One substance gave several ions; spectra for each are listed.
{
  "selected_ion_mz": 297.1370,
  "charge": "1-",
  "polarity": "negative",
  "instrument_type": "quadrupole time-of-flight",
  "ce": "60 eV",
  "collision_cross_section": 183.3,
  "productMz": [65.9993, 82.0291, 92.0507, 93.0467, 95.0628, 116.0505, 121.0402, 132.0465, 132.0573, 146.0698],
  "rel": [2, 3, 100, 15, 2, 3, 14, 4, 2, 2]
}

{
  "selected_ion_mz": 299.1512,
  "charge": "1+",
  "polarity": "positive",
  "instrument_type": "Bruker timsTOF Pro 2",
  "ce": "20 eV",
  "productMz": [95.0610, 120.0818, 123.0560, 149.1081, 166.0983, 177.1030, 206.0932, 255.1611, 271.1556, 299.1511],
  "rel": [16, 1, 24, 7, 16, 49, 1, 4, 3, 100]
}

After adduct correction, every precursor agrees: 298.1443 from 297.1370 as [M-H]-; 298.1439 from 299.1512 as [M+H]+.
Formula: C16H18N4O2
Fragments: from the [M-H]- precursor, 132.0465 C8H6NO-; 121.0402 C6H5N2O-; 116.0505 C8H6N-; 93.0467 C5H5N2-; 92.0507 C6H6N-
Smiles: Cc1cc(CC(=O)N2CCN(c3ccccc3)C(=O)C2)n[nH]1
